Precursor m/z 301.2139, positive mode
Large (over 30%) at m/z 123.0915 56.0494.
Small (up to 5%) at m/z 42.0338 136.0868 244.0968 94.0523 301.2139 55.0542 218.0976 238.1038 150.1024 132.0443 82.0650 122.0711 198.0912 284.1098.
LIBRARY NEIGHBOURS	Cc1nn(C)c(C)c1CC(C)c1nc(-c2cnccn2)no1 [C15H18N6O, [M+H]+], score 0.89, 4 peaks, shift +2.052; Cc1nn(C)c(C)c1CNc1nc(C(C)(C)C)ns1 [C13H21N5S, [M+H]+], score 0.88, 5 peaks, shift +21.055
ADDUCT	[M+H]+
NEUTRAL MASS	300.2062
CANDIDATE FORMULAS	C18H27F3 (+0.5 ppm), C16H24N6 (+1.3 ppm), C15H29ClN4 (-4.8 ppm); 5 CHNOPSFCl formulas within 5 ppm
FORMULA	C16H24N6
GROUPS	tertiary amine, piperazine, pyrazole, pyrimidine
SMILES	Cn1nc(C)c(CN2CCN(c3ccnc(C)n3)CC2)c1C
NAME	2-methyl-4-{4-[(1,3,5-trimethyl-1H-pyrazol-4-yl)methyl]piperazin-1-yl}pyrimidine
INSTRUMENT	Orbitrap ID-X, MSn scans merged into one pseudo-MS2
COLLISION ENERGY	NCE 20/30/40/60 merged
